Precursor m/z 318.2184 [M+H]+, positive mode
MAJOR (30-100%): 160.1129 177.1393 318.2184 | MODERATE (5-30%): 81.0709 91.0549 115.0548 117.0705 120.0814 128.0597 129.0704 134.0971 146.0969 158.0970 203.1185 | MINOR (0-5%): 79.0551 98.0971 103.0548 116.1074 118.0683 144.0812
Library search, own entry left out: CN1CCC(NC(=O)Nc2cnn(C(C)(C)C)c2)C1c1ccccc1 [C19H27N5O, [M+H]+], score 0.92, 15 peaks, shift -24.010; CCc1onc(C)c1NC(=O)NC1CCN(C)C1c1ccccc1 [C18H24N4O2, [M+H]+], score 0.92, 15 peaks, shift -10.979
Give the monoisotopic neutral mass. 317.2103
Formula: C18H27N3O2
SMILES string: CN1CCC(NC(=O)NC2CCCCC2O)C1c1ccccc1
Name: 1-(2-hydroxycyclohexyl)-3-(1-methyl-2-phenylpyrrolidin-3-yl)urea
Instrument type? Bruker timsTOF Pro 2
Which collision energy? stepped 20/40/60 eV
CCS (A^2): 181.1
